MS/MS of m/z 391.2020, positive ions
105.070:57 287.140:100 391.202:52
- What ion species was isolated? [M+H]+
- Which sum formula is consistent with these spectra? C24H26N2O3
- Exercise: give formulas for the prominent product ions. 287.140 C16H19N2O3+; 105.070 C8H9+
- Candidate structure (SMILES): Cc1ccc(COc2cn(CC(=O)NCCc3ccccc3)c(C)cc2=O)cc1
- MS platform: Orbitrap ID-X
- Energy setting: NCE 20
